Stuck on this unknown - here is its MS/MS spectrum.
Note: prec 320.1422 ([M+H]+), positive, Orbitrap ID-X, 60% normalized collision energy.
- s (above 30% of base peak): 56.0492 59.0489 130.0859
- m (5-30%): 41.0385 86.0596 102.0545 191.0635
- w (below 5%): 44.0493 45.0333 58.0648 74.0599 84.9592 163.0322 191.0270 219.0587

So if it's [M+H]+, the molecule itself is 320.1422 - 1.0073 = 319.1349 Da.
Mass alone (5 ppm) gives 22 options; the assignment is C16H21N3O2S, error -1.6 ppm, RDBE 8.
Explaining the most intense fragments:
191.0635 C10H11N2S+, loss of C6H11NO2
130.0859 C6H12NO2+, loss of C10H10N2S
102.0545 C4H8NO2+, loss of C12H14N2S
59.0489 C3H7O+, loss of C13H15N3OS
56.0492 C3H6N+, loss of C13H16N2O2S
Spectrum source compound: O(CC)CC(=O)NCCn1nc(-c2cccs2)cc1C1CC1, C16H21N3O2S.
